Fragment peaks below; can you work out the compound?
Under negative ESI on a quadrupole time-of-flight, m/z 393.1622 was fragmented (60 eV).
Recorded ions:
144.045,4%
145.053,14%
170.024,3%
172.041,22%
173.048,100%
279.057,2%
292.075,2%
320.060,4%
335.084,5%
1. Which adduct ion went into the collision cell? [M-H]-
2. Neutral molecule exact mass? 394.1693
3. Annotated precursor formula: C23H22FN2O3-
4. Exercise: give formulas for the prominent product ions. 335.084 C19H12FN2O3-, 173.048 C10H7NO2-, 172.041 C10H6NO2-, 145.053 C9H7NO-, 144.045 C9H6NO-
5. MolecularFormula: C23H23FN2O3
6. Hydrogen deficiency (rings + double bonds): 13
7. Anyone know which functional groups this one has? amide; methoxy; benzene ring; pyridine; aryl fluoride
8. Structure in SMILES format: COc1cccc2c(=O)c(C)c(C(=O)NC(c3ccc(F)cc3)C3CCC3)[nH]c12
9. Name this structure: N-[cyclobutyl(4-fluorophenyl)methyl]-8-methoxy-3-methyl-4-oxo-1,4-dihydroquinoline-2-carboxamide
